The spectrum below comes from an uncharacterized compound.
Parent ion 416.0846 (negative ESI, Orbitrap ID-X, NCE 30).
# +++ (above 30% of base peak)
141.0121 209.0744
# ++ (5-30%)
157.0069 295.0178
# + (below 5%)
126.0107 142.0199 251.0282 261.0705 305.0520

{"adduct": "[M-H]-", "precursor_ion": "C20H19ClN3O3S-", "formula": "C20H20ClN3O3S", "groups": "imide, methoxy, benzene ring, aryl chloride", "smiles": "CNC(=S)N(Cc1ccc(OC)cc1)C1CC(=O)N(c2ccc(Cl)cc2)C1=O"}
